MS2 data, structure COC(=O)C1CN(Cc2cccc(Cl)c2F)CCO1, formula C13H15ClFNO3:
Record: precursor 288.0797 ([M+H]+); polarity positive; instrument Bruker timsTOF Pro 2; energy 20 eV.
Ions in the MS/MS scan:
143.0062 80 C7H5ClF+
144.0659 7 C6H10NO3+
228.0588 57 C11H12ClFNO+
288.0802 100 C13H16ClFNO3+
Ion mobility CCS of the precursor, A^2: 163.1
